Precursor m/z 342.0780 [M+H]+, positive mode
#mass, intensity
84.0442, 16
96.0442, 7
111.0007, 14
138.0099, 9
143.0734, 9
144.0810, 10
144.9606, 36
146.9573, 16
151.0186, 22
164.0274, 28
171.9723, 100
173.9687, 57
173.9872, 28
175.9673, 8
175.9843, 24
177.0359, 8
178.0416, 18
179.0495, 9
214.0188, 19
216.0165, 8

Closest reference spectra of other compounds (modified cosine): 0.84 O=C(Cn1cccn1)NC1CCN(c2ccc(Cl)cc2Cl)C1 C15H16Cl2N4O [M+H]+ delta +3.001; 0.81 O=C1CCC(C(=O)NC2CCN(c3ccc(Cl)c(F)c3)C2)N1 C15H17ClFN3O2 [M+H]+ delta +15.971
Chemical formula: C15H17Cl2N3O2
Fragment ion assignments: 214.0188 C10H10Cl2N+, 178.0416 C10H9ClN+, 173.9872 C7H6Cl2N+, 171.9723 C7H4Cl2N+, 164.0274 C9H7ClN+, 144.9606 C6H3Cl2+, 111.0007 C6H4Cl+, 84.0442 C4H6NO+
What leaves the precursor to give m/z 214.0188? C5H8N2O2
Any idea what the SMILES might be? N(C(=O)C1CNC(=O)C1)C1CCN(c2ccc(Cl)cc2Cl)C1
Name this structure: N-[1-(2,4-dichlorophenyl)pyrrolidin-3-yl]-5-oxopyrrolidine-3-carboxamide
Instrument: Bruker timsTOF Pro 2
Energy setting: 60 eV
Collision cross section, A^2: 180.0
